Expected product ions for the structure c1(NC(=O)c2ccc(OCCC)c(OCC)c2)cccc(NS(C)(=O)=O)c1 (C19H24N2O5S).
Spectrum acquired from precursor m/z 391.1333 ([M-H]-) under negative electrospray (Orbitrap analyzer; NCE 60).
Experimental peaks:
strong (>30%): 184.0307 [C7H8N2O2S-] 240.0537
medium (5-30%): 63.9620 [O2S-] 76.9698 [CHO2S-] 241.0613 242.0693 253.0614 254.0694
